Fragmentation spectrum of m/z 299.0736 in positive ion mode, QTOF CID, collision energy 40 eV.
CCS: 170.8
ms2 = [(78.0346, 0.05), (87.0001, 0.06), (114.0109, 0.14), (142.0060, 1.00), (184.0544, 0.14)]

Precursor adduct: [M+H]+. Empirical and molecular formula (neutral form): C12H15ClN4OS. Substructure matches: amide, aryl chloride. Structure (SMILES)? CC(C)Cc1nnc(NC(=O)c2cc(Cl)cn2C)s1. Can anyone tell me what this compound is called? 4-chloro-1-methyl-N-[5-(2-methylpropyl)-1,3,4-thiadiazol-2-yl]-1H-pyrrole-2-carboxamide.
